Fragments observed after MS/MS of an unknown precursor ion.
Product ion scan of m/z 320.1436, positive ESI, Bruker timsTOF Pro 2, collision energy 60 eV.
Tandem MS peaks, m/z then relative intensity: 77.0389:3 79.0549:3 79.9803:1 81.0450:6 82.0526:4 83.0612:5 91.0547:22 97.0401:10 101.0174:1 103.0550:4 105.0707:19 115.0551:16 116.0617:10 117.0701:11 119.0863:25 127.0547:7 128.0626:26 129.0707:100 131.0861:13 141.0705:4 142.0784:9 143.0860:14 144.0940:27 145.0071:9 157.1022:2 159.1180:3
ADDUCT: [M+H]+
FORMULA: C16H21N3O2S
SMILES: Cc1cccc(C2CCCN2S(=O)(=O)c2ccnn2C)c1C
NAME: 5-{[2-(2,3-dimethylphenyl)pyrrolidin-1-yl]sulfonyl}-1-methyl-1H-pyrazole
